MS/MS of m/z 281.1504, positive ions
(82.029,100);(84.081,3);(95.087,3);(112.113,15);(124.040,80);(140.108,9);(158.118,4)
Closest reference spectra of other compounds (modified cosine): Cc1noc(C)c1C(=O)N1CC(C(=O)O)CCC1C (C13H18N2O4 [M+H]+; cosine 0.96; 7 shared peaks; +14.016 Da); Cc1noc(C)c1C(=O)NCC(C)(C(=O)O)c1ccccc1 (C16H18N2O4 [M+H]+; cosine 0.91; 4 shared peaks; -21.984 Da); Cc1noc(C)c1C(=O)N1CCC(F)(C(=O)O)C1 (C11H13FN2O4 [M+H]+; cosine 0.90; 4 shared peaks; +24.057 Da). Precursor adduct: [M+H]+. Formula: C14H20N2O4. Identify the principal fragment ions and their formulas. 124.040 C6H6NO2+; 112.113 C7H14N+; 82.029 C4H4NO+. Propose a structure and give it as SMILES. C1(C)C(C(=O)O)CCC(C)N1C(=O)c1c(C)noc1C. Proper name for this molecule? rac-(2R,3R,6S)-1-(3,5-dimethyl-1,2-oxazole-4-carbonyl)-2,6-dimethylpiperidine-3-carboxylic acid. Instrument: Bruker timsTOF Pro 2. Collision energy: 40 eV. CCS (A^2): 159.2.
